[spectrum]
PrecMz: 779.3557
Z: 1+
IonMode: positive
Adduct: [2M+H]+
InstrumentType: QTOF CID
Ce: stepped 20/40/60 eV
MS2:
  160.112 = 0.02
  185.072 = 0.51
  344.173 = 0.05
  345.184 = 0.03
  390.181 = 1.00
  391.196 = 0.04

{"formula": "C23H23N3O3", "fragments": "390.181 C23H24N3O3+, 185.072 C11H9N2O+", "groups": "carboxylic acid, amide, benzene ring, piperidine, pyrazole", "smiles": "Cc1ccnn1-c1ccc(C(=O)N2CCC(C(=O)O)(c3ccccc3)CC2)cc1"}
